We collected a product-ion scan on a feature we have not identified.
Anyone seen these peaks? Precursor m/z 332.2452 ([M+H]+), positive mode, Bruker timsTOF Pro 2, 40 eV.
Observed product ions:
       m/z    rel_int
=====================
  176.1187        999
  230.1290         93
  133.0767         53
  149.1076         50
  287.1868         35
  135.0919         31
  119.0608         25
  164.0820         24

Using [M+H]+, the arithmetic 332.2452 - 1.0073 gives 331.2379 Da for M.
Of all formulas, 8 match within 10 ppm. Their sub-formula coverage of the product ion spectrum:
C15H30FN5O2 -1.3 ppm, 0%
C18H29N5O +2.2 ppm, 100%
C18H37NS2 +3.6 ppm, 3%
C13H29F4N5 +6.1 ppm, 3%
C17H33NO5 +6.2 ppm, 3%
The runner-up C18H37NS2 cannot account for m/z 176.1187, which C18H29N5O explains as C10H14N3+.
The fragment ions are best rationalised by C18H29N5O (delta +2.2 ppm, RDBE 7).
Fragment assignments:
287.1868 C16H23N4O+, loss of dimethylamine or ethylamine (C2H7N)
230.1290 C13H16N3O+, loss of C5H14N2
176.1187 C10H14N3+, loss of C8H16N2O
149.1076 C9H13N2+, loss of C9H17N3O
135.0919 C8H11N2+, loss of C10H19N3O
133.0767 C8H9N2+, loss of C10H21N3O
Annotation: C1CN(c2cccc(C(=O)NCC(C3CC3)N(C)C)n2)CCN1C, C18H29N5O
